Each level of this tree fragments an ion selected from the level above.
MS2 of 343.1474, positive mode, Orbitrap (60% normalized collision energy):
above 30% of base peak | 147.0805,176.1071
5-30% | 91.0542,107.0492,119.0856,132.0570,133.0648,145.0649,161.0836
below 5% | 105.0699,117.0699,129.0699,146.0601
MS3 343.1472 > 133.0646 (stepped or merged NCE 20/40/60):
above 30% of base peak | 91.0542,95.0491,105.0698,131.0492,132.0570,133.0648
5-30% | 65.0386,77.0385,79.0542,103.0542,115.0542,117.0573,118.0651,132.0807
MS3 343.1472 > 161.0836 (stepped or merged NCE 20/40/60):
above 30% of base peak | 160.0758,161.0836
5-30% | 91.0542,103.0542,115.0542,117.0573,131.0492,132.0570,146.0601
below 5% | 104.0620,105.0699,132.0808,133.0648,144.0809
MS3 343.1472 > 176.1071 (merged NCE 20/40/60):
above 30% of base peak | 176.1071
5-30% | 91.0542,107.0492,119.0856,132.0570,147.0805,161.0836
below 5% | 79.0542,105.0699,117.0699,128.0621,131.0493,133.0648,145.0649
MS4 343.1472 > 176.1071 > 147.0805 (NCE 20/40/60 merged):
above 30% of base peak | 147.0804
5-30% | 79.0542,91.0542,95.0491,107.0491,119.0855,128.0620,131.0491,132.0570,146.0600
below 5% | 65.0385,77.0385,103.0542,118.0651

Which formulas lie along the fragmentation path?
C19H23N2O2S+ -(C10H14N2OS)-> C9H9O+
C19H23N2O2S+ -(C9H12NOS)-> C10H11NO+
C19H23N2O2S+ -(C8H9NOS)-> C11H14NO+ -(CH3N)-> C10H11O+
{"adduct": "[M+H]+", "formula": "C19H22N2O2S", "smiles": "C1Cc2cc(O)ccc2CCN1CC(=O)Nc1cccc(SC)c1"}
